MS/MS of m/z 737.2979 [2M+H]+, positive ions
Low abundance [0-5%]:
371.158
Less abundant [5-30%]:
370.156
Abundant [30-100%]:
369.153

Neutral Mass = 368.1449
Formula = C20H18F2N4O
Precursor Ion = C40H37F4N8O2+
Instrument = Bruker timsTOF Pro 2
Collision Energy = 40 eV
Ccs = 276.7
